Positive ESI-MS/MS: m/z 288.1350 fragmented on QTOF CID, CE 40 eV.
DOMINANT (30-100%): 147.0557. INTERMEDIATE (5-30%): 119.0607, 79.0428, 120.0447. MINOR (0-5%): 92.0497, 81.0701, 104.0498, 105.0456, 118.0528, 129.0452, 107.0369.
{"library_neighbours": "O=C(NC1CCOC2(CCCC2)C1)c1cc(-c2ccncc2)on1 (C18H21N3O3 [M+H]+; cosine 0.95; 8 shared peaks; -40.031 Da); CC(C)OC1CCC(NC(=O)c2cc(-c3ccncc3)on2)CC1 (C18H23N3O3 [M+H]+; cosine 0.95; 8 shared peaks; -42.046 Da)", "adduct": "[M+H]+", "candidate_formulas": "C8H23ClN5O2P (-0.2 ppm), C15H17N3O3 (+2.5 ppm), C13H19F2N3S (+3.3 ppm), C11H21F3NO2P (+5.3 ppm); 27 CHNOPSFCl formulas within 10 ppm", "formula": "C15H17N3O3", "smiles": "O=C(NC1CCCCC1O)c1cc(-c2ccncc2)on1"}
